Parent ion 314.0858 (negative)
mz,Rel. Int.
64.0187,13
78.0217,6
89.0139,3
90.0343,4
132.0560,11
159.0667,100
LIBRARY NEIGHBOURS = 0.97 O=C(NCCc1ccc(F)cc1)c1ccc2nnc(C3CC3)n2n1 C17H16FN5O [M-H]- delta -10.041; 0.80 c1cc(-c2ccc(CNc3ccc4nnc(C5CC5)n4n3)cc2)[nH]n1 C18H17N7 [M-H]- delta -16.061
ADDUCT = [M-H]-
NEUTRAL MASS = 315.0932
CANDIDATE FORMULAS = C15H11F2N5O (-0.3 ppm), C9H19ClFN5O2S (-0.4 ppm), C17H15ClFN3 (-2.5 ppm), C12H18ClN5OS (+3.2 ppm), C11H20Cl2FN3O2 (+4.5 ppm); 24 CHNOPSFCl formulas within 5 ppm
FORMULA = C15H11F2N5O
FRAGMENTS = 90.0343 C6H4N-
RDBE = 12
SMILES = O=C(Nc1ccc(F)c(F)c1)c1ccc2nnc(C3CC3)n2n1
INSTRUMENT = Orbitrap ID-X
COLLISION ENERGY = NCE 60%
